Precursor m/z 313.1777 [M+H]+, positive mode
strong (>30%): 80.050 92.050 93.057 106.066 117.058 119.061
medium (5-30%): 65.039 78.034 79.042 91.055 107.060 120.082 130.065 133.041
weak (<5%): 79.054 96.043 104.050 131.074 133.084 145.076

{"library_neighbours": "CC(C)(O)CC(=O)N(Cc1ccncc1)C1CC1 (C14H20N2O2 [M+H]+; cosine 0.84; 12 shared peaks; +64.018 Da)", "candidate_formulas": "C16H20N6O (+1.8 ppm), C21H22F2 (+4.7 ppm), C15H24N2O5 (+6.1 ppm), C13H30ClN2O2P (-9.4 ppm); 31 CHNOPSFCl formulas within 10 ppm", "formula": "C16H20N6O", "fragments": "106.066 C7H8N+; 93.057 C6H7N+; 92.050 C6H6N+", "name": "N-cyclopropyl-N-[(pyridin-4-yl)methyl]-5H,6H,7H,8H,9H-[1,2,3,4]tetrazolo[1,5-a]azepine-7-carboxamide", "smiles": "O=C(C1CCc2nnnn2CC1)N(Cc1ccncc1)C1CC1", "instrument": "Bruker timsTOF Pro 2", "collision_energy": "60 eV", "ccs": "165.4"}
